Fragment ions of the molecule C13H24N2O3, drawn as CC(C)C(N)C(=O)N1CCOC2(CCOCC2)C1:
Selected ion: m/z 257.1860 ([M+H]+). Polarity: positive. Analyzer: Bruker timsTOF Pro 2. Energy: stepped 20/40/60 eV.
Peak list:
m/z=67.0536; i=30 | m/z=72.0807; i=719 | m/z=79.0547; i=36 | m/z=97.0650; i=185 | m/z=140.1073; i=21 |
m/z=158.1181; i=1000 | m/z=186.1127; i=139 | m/z=257.1867; i=530
CCS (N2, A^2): 163.0
